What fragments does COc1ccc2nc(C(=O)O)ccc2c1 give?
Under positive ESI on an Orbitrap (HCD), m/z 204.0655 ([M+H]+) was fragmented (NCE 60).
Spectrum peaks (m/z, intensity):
strong (>30%): 143.0362 [C9H5NO+] 158.0596 [C10H8NO+]
medium (5-30%): 89.0382 95.0488 103.0538 115.0413 [C8H5N+] 128.0491 [C9H6N+] 176.0703 [C10H10NO2+]
